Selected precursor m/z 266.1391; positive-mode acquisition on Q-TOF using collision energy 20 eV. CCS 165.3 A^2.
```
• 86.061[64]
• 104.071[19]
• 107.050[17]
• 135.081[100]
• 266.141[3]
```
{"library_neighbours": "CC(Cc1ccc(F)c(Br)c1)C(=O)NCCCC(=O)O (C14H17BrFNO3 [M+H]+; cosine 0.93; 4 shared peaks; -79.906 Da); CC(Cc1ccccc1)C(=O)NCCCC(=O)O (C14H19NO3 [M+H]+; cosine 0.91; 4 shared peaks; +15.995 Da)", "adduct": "[M+H]+", "formula": "C14H19NO4", "precursor_ion": "C14H20NO4+", "fragments": "135.081 C9H11O+, 107.050 C7H7O+, 104.071 C4H10NO2+, 86.061 C4H8NO+", "smiles": "CCOc1ccc(CC(=O)NCCCC(=O)O)cc1"}
